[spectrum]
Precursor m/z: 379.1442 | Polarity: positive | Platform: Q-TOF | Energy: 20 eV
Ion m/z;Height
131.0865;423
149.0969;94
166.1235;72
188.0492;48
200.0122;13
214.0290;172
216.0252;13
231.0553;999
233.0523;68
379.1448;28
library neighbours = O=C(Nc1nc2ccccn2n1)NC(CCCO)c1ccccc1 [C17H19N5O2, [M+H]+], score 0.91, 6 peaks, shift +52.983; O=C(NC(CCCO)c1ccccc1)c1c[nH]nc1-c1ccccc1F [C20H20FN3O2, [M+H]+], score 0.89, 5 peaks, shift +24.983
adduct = [M+H]+
neutral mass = 378.1362
formula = C17H22N4O4S
precursor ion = C17H23N4O4S+
smiles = N(C(=O)Nc1ccc(S(=O)(=O)NC)cn1)C(CCCO)c1ccccc1
